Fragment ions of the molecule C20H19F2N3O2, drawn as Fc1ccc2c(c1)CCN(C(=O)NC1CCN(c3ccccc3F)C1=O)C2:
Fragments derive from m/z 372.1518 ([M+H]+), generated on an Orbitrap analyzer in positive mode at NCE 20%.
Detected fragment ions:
mass, rel_int, assignment
152.0869, 0.94, C9H11FN+
178.0663, 0.20, C10H9FNO+
193.0771, 0.04, C10H10FN2O+
221.0721, 1.00, C11H10FN2O2+
372.1512, 0.13, C20H20F2N3O2+
